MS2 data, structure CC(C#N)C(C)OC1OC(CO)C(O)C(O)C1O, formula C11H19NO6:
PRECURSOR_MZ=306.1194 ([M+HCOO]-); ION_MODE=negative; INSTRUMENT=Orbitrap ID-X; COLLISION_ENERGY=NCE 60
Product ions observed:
strong (>30%): 44.9978 [CHO2-]
medium (5-30%): 59.0135 [C2H3O2-]
weak (<5%): 71.0135 [C3H3O2-]
